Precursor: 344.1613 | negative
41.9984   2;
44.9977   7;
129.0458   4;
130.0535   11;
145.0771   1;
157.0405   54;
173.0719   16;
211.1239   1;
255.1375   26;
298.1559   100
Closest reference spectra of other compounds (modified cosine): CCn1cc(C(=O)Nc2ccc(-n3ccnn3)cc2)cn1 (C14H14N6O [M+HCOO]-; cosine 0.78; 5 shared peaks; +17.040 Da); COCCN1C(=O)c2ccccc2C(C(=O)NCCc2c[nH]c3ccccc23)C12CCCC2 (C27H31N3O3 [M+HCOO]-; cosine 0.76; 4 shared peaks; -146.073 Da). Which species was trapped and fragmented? [M+HCOO]-. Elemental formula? C17H21N3O2. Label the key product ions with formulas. 298.1559 C17H20N3O2-, 173.0719 C10H9N2O-, 157.0405 C9H5N2O-, 130.0535 C8H6N2-, 129.0458 C8H5N2-. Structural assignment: Cc1ncc(-c2ccc(NC(=O)CCC3CCNC3)cc2)o1. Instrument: Orbitrap ID-X, MSn scans merged into one pseudo-MS2. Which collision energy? NCE 15/20/40/60 merged.
